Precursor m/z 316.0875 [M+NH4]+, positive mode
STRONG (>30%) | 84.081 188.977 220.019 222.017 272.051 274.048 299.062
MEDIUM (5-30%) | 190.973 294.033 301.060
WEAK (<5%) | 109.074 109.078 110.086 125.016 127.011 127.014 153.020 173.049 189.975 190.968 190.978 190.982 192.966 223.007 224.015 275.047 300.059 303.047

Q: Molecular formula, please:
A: C13H15ClN2O2S
Q: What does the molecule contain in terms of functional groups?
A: nitrile; sulfonamide; benzene ring; aryl chloride
Q: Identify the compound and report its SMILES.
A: Cc1ccc(Cl)c(S(=O)(=O)N(C)C2(C#N)CCC2)c1
Q: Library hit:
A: 2-chloro-N-(1-cyanocyclobutyl)-N,5-dimethylbenzene-1-sulfonamide
Q: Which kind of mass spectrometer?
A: Bruker timsTOF Pro 2
Q: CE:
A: 20 eV
Q: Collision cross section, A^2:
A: 171.8
